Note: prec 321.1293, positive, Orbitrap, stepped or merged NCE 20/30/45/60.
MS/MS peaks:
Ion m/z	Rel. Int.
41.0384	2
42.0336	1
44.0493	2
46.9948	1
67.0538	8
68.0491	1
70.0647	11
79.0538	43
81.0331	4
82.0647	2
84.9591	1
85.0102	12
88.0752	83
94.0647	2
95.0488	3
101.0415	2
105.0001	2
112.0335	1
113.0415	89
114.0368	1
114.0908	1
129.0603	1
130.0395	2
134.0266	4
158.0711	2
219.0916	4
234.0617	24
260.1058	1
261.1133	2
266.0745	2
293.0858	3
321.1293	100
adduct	[M+H]+
formula	C13H24N2O3S2
smiles	O=S(=O)(NCC1(N2CCOCC2)CCSCC1)C1CC1
